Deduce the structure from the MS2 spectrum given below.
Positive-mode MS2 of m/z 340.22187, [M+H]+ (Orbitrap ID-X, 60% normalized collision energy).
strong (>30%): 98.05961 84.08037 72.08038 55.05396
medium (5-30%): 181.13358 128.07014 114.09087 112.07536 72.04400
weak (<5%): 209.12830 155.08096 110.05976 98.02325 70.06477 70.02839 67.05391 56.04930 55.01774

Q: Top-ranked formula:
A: C17H29N3O4
Q: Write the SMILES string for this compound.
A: C(C)(C)N(CCC(=O)O)C(=O)C1CCCN(C(=O)N2CCCC2)C1
